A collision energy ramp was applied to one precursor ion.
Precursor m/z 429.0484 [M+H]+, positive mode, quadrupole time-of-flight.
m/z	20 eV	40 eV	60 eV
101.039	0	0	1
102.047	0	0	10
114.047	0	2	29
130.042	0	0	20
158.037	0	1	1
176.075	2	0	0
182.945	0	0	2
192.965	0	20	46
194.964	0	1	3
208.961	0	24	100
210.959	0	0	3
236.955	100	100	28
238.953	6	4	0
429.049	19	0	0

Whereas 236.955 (C10H6BrO2+) is the most intense fragment under gentle conditions, 208.961 (C9H6BrO+) prevails under harsh ones.
Fragments: 236.955 C10H6BrO2+; 208.961 C9H6BrO+; 192.965 C9H6Br+; 130.042 C9H6O+; 114.047 C9H6+
Formula: C17H21BrN2O4S
Smiles: CCS(=O)(=O)N1CCC(NC(=O)C2=Cc3cc(Br)ccc3OC2)CC1
